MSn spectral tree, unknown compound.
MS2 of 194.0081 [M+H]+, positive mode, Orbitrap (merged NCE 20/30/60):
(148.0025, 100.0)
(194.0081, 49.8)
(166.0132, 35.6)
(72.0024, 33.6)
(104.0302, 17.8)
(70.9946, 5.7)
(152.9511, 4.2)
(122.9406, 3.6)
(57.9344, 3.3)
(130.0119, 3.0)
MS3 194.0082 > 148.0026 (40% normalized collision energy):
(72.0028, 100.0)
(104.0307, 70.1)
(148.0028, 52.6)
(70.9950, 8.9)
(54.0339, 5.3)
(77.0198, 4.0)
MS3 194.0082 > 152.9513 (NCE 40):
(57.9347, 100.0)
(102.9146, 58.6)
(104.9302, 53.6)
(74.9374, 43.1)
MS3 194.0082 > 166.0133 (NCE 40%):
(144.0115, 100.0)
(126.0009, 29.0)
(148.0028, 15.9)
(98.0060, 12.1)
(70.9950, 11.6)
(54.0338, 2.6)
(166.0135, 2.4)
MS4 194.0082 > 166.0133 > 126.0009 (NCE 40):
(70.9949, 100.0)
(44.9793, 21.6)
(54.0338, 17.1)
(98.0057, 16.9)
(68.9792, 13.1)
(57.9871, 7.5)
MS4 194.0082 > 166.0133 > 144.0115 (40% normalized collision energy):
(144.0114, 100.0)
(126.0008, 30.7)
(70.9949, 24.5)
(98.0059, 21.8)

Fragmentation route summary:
C6H6F2NO2S+ -(CH2O2)-> C5H4F2NS+
C6H6F2NO2S+ -(CO)-> C5H6F2NOS+ -(F2H2)-> C5H4NOS+
Which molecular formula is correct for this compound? C6H5F2NO2S
Which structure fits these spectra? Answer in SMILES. Cc1csc(C(F)(F)C(=O)O)n1
